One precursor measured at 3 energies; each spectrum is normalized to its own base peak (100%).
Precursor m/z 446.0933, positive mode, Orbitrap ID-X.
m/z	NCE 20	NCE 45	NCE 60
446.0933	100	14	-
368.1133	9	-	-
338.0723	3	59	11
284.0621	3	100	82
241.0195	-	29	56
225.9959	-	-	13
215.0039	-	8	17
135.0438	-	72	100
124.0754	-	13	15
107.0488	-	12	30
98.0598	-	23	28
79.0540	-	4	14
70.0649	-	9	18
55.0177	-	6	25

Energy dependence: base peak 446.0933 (C21H21ClN3O4S+) at low CE -> 135.0438 (C8H7O2+) at high CE.
Q: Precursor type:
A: [M+H]+
Q: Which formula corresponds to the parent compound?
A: C21H20ClN3O4S
Q: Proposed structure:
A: c1cccc2c1OCC(C(=O)N1CCN(c3nc4c(OC)ccc(Cl)c4s3)CC1)O2
